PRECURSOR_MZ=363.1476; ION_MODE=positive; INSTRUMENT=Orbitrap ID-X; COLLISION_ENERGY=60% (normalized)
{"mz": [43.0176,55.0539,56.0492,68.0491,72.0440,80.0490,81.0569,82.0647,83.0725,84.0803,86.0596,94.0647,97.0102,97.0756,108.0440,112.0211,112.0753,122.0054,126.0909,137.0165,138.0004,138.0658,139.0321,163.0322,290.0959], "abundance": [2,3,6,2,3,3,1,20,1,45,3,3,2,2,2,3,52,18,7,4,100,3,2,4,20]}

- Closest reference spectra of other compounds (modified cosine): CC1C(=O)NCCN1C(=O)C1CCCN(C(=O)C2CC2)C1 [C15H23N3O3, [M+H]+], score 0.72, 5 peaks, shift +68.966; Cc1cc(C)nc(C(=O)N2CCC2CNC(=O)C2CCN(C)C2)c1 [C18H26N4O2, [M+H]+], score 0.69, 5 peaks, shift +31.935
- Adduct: [M+H]+
- Monoisotopic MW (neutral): 362.1413
- Candidate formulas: C17H22N4O3S (-2.6 ppm), C18H28Cl2O3 (-3.4 ppm), C14H24Cl2N6O (+4.0 ppm), C12H25F2N2O6P (-4.2 ppm); 47 CHNOPSFCl formulas within 5 ppm
- Which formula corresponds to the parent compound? C17H22N4O3S
- What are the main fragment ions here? 290.0959 C14H16N3O2S+; 138.0004 C6H4NOS+; 126.0909 C7H12NO+; 122.0054 C6H4NS+; 112.0753 C6H10NO+; 84.0803 C5H10N+; 82.0647 C5H8N+; 56.0492 C3H6N+
- Substructures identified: amide; piperidine; thiophene
- Top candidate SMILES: CCC(=O)NCc1ccc(-c2noc(C3CCN(C(C)=O)CC3)n2)s1
- What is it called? N-({5-[5-(1-ACETYLPIPERIDIN-4-YL)-1,2,4-OXADIAZOL-3-YL]THIOPHEN-2-YL}METHYL)PROPANAMIDE
